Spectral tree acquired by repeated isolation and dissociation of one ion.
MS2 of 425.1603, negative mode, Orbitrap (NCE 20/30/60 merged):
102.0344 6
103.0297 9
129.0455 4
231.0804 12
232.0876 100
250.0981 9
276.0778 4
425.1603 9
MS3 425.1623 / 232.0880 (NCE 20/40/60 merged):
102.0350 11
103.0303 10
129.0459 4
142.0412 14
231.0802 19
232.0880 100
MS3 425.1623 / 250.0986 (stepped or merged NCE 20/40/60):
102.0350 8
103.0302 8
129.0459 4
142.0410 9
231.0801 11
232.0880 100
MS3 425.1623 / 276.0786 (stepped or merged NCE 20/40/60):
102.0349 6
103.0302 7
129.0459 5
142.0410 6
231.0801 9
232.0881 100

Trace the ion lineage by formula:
C25H21N4O3-, minus C10H11NO3 gives C15H10N3-
Question: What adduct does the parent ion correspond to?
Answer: [M-H]-
Question: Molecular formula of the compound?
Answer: C25H22N4O3
Question: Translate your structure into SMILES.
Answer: COc1cc(CNC(=O)c2cnc(-c3ccccc3)nc2-c2ccncc2)cc(OC)c1
